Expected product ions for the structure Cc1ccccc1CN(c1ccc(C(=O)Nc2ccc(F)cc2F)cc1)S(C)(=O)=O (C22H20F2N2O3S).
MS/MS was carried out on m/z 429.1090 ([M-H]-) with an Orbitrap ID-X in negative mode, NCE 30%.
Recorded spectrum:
[63.962,6] / [78.985,28]
[227.061,47] / [304.030,12]
[330.115,14] / [331.123,100]
[350.121,4] / [409.101,4]
